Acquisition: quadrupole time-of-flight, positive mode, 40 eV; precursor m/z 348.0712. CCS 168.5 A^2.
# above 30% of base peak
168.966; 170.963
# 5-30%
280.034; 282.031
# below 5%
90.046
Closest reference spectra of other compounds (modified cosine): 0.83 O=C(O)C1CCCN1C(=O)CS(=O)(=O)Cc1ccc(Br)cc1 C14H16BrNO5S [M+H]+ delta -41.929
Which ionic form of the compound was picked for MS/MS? [M+H]+
Anyone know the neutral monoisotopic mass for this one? 347.0633
Empirical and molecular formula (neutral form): C16H18BrN3O
Ion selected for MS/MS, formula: C16H19BrN3O+
Substructure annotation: amide; benzene ring; imidazole; aryl bromide
SMILES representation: C(c1ccccc1Br)N(CCn1ccnc1)C(=O)C1CC1
